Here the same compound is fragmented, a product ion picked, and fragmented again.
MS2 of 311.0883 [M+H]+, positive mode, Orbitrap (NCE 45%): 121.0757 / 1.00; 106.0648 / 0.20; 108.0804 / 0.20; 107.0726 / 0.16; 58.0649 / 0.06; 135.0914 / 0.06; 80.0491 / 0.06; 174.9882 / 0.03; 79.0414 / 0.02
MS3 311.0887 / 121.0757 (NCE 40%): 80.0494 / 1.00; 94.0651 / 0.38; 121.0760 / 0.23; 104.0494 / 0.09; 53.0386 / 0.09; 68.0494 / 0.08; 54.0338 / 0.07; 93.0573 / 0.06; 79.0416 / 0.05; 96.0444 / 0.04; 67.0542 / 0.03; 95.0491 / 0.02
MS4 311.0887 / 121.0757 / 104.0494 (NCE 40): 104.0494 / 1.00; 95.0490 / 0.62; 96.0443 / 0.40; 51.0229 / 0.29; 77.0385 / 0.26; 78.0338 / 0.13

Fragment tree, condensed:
C14H19N2O2S2+, minus C7H10O2S2 gives C7H9N2+, minus H3N gives C7H6N+
Question: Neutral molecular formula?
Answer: C14H18N2O2S2
Question: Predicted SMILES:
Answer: Cc1cc(S(=O)(=O)N(C)C(C)c2cccnc2)sc1C
